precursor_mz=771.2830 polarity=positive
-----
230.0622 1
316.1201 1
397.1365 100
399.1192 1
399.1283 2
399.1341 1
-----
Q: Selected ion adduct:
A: [2M+Na]+
Q: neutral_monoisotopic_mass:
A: 374.1464
Q: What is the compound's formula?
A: C20H23FN2O2S
Q: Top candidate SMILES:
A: s1c(CNC(C)=O)ccc1C(=O)NCC1(c2ccc(F)cc2)CCCC1
Q: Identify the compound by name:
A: 5-(acetamidomethyl)-N-{[1-(4-fluorophenyl)cyclopentyl]methyl}thiophene-2-carboxamide
Q: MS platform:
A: Bruker timsTOF Pro 2
Q: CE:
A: 60 eV
Q: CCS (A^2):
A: 261.9
